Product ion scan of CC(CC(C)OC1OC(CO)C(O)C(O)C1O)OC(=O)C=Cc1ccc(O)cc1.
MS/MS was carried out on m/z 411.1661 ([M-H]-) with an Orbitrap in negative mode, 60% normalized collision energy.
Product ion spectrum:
mz;RelativeIntensity
59.013;17
71.014;7
85.029;4
117.034;42
118.042;6
119.050;100
145.029;94
163.040;17
